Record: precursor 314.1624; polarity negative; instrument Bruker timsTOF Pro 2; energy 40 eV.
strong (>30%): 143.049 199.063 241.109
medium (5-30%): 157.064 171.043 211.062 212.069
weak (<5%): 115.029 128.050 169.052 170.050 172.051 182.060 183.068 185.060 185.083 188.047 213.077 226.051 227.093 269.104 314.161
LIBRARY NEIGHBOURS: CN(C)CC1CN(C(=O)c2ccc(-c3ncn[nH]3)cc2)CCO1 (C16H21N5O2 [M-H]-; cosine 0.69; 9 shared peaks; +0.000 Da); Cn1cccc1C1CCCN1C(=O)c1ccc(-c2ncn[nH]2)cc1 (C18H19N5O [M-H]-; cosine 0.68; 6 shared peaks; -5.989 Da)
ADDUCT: [M-H]-
FORMULA: C16H21N5O2
FRAGMENTS: 241.109 C13H13N4O-, 211.062 C11H7N4O-, 199.063 C10H7N4O-, 185.083 C10H9N4-, 185.060 C12H9O2-, 182.060 C12H8NO-, 157.064 C11H9O-, 143.049 C10H7O-
RDBE: 9
SMILES: CCCN(CC(=O)N(C)C)C(=O)c1ccc(-c2ncn[nH]2)cc1
